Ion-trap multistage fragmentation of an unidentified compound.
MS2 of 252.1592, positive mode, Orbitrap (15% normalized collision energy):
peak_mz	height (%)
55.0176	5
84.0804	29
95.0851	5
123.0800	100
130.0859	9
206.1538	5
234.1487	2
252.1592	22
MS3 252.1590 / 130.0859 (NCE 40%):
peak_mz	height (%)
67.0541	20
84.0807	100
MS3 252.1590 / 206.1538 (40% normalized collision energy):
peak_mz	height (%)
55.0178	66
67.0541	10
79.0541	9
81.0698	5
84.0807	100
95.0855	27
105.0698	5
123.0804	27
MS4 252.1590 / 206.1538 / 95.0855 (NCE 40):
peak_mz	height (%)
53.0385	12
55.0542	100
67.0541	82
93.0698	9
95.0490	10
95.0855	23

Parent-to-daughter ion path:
C14H22NO3+, minus C8H10O gives C6H12NO2+
C14H22NO3+, minus CH2O2 gives C13H20NO+, minus C6H9NO gives C7H11+
- Note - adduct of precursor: [M+H]+
- So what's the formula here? C14H21NO3
- What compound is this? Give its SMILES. O=C(NC1(C(=O)O)CCCC1)C1CC12CCCC2
